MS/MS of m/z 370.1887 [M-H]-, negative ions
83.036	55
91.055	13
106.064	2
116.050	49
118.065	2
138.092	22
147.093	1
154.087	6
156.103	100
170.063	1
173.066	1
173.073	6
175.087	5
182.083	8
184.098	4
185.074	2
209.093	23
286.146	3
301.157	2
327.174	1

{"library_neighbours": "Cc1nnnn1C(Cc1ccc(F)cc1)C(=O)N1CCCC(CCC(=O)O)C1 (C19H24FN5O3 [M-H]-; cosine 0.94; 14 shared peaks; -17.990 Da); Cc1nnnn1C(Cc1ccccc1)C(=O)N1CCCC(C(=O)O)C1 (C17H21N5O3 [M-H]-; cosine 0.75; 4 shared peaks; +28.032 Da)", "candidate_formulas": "C19H25N5O3 (+0.6 ppm), C16H32ClF2N3S (-3.7 ppm), C17H22FN9 (-6.0 ppm), C14H31F2N5S2 (-7.9 ppm); 49 CHNOPSFCl formulas within 10 ppm", "formula": "C19H25N5O3", "precursor_ion": "C19H24N5O3-", "smiles": "Cc1nnnn1C(Cc1ccccc1)C(=O)N1CCCC(CCC(=O)O)C1", "instrument": "Bruker timsTOF Pro 2", "collision_energy": "40 eV", "ccs": "187.7"}
